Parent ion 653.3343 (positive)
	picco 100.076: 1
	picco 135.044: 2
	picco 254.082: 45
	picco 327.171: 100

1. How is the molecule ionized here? [2M+H]+
2. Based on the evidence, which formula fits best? C19H22N2O3
3. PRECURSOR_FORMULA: C38H45N4O6+
4. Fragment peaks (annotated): 327.171 C19H23N2O3+; 254.082 C15H12NO3+
5. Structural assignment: CCN(CC)C(=O)c1cccc(NC(=O)c2ccccc2OC)c1
6. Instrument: Bruker timsTOF Pro 2
7. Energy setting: stepped 20/40/60 eV
8. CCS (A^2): 254.3
